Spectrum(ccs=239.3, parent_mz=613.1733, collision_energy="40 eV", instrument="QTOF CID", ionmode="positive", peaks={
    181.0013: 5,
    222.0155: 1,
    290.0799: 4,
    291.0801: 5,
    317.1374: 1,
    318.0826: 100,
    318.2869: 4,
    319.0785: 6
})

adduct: [2M+Na]+
formula: C12H17N5S2
fragments: 318.0826 C12H17N5NaS2+
rdbe: 7
smiles: CCc1nc(CSc2nnnn2C2CCCC2)cs1
